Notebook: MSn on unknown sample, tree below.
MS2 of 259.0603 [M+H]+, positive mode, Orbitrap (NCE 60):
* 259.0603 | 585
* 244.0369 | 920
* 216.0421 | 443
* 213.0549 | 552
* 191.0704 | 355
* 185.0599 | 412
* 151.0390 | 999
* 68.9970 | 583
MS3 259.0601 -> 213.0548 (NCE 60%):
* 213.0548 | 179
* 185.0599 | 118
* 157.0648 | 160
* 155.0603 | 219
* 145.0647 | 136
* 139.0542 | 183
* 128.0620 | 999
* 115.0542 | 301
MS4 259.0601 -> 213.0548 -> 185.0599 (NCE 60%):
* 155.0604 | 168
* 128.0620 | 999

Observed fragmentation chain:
C14H11O5+ -(CH2O2)-> C13H9O3+ -(CO)-> C12H9O2+
- Which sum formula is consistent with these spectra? C14H10O5
- Is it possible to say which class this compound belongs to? Organoheterocyclic compounds > Benzopyrans > 1-benzopyrans
- Proper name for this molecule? Norlichexanthone
- Output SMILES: Cc1cc(O)cc2oc3cc(O)cc(O)c3c(=O)c12
